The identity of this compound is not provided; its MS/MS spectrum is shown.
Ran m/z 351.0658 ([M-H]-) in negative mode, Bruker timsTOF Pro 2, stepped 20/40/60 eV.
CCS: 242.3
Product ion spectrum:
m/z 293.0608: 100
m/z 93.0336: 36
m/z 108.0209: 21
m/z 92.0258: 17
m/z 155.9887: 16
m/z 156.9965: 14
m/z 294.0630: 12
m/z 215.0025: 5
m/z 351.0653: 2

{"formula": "C15H16N2O6S", "smiles": "Cc1noc(C2CC2)c1NS(=O)(=O)c1ccc(OCC(=O)O)cc1"}
